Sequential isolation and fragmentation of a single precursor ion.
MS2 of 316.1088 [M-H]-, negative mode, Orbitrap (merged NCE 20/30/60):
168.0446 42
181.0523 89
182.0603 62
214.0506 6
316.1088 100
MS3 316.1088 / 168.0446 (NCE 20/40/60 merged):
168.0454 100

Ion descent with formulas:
C19H14N3O2-, minus C8H8N2O gives C11H6NO-
Question: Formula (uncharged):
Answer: C19H15N3O2
Question: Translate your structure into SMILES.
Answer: O=C(CN1C(=O)c2cccc3cccc1c23)NCc1cccnc1
